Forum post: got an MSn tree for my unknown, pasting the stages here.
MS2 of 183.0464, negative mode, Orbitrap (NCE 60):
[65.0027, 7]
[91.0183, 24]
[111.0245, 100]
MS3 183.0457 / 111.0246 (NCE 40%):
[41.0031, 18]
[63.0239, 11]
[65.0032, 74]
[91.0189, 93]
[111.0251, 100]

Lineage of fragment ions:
C9H8FO3-, minus C3H4O2 gives C6H4FO-
ADDUCT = [M-H]-
FORMULA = C9H9FO3
SMILES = CC(Oc1ccccc1F)C(=O)O
NAME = 2-(2-fluorophenoxy)propanoic acid
